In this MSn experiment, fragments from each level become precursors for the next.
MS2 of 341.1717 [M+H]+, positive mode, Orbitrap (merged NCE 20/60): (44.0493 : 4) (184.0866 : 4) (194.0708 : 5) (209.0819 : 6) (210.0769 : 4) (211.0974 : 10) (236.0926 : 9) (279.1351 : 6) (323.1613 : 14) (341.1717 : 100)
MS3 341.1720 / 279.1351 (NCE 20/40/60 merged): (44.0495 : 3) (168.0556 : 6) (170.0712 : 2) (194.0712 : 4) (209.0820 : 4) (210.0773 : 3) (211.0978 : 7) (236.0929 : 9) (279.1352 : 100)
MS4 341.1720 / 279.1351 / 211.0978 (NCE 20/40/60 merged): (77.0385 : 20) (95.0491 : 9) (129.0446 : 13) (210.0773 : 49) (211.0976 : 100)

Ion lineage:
C17H21N6O2+, minus C2H6O2 gives C15H15N6+
{"formula": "C17H20N6O2", "smiles": "C(CO)Nc1nc(N2CCOCC2)c2cnn(-c3ccccc3)c2n1"}
